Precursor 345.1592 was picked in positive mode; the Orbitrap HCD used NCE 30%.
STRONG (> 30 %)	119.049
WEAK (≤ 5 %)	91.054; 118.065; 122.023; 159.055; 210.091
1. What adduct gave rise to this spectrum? [M+H]+
2. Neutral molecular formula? C22H20N2O2
3. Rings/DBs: 14
4. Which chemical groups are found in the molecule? amide, benzene ring, furan
5. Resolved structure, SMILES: Cc1ccc(C2=NN(C(=O)c3ccccc3C)C(c3ccco3)C2)cc1
6. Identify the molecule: 5-(2-furyl)-1-(2-methylbenzoyl)-3-(4-methylphenyl)-4,5-dihydro-1H-pyrazole
